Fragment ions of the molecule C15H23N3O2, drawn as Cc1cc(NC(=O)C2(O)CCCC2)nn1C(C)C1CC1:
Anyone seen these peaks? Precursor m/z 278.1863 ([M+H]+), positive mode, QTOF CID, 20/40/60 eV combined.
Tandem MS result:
69.0703 11 <C5H9+>
98.0716 29 <C4H8N3+>
124.0512 58 <C5H6N3O+>
164.1189 18 <C9H14N3+>
166.1342 9 <C9H16N3+>
174.1037 19 <C10H12N3+>
192.1140 41 <C10H14N3O+>
210.1244 100 <C10H16N3O2+>
232.1815 28 <C14H22N3+>
242.1656 7 <C15H20N3+>
260.1763 13 <C15H22N3O+>
278.1869 62 <C15H24N3O2+>
